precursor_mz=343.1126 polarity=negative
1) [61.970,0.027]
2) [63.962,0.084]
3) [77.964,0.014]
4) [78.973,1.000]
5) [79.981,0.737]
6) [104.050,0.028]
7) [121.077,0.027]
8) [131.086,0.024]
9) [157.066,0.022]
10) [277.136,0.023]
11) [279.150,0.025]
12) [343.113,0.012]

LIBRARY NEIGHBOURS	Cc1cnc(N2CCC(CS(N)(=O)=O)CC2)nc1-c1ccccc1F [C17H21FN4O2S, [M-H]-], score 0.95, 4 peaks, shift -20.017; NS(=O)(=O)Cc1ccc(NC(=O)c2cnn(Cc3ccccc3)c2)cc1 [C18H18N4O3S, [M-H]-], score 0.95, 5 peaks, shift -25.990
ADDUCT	[M-H]-
FORMULA	C18H20N2O3S
FRAGMENTS	79.981 H2NO2S-, 78.973 HNO2S-, 63.962 O2S-
SMILES	N(C(=O)C1CC1c1cccc(C)c1)c1ccc(CS(N)(=O)=O)cc1
INSTRUMENT	Bruker timsTOF Pro 2
COLLISION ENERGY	40 eV
CCS	183.1
